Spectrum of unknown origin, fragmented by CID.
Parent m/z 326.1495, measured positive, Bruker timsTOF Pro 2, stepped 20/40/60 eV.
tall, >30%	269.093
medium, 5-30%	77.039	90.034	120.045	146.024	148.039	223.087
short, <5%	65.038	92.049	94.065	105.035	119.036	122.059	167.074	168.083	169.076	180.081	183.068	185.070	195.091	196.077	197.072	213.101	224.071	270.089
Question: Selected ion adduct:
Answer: [M+H]+
Question: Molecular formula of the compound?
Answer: C18H19N3O3
Question: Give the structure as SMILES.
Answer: O=C(NC1CC1)c1ccccc1NC(=O)c1noc2c1CCCC2
